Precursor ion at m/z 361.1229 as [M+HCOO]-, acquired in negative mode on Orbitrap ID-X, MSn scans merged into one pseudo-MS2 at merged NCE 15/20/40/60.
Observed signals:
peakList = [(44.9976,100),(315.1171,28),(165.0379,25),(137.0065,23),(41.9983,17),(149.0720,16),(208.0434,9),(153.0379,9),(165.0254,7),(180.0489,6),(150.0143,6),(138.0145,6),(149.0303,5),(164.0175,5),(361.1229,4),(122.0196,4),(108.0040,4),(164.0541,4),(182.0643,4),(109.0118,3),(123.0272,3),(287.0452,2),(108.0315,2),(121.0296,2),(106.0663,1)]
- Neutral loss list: CH2O2 (formic acid from the adduct) to 315.1171
- Assigned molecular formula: C17H20N2O2S
- What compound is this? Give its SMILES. CSc1ccc(C(O)CNC(=O)NCc2ccccc2)cc1
